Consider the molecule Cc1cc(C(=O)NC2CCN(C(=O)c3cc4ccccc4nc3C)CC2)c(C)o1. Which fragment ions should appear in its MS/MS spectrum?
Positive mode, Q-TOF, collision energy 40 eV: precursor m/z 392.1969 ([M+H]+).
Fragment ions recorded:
Product m/z    Int.
=============================
115.0550       5.1
123.0450       67.2
142.0660       62.4
170.0605       100.0
172.0764       23.4
